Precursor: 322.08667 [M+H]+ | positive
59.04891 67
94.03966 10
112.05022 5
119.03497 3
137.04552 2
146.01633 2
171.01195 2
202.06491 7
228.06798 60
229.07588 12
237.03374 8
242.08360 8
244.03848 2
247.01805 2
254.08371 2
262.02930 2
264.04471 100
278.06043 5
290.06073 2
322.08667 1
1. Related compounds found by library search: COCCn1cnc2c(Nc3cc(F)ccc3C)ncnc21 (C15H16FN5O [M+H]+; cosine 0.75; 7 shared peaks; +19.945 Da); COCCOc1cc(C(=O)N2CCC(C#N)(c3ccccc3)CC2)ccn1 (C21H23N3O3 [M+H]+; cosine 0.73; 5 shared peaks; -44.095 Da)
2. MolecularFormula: C14H13ClFN5O
3. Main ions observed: 278.06043 C12H10ClFN5+, 264.04471 C11H8ClFN5+, 242.08360 C12H9FN5+, 228.06798 C11H7FN5+, 59.04891 C3H7O+
4. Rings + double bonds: 10
5. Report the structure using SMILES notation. COCCn1cnc2c(Nc3ccc(Cl)c(F)c3)ncnc21
6. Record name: N-(4-chloro-3-fluorophenyl)-9-(2-methoxyethyl)-9H-purin-6-amine
7. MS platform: Orbitrap ID-X
8. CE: NCE 60
